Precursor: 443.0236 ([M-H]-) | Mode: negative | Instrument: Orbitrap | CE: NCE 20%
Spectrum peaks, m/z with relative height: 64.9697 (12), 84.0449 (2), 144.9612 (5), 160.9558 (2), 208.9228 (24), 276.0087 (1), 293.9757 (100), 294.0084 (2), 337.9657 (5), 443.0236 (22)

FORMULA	C18H18Cl2N2O5S
SMILES	COc1ccc(NC(=O)c2cc(S(=O)(=O)N3CCOCC3)c(Cl)cc2Cl)cc1
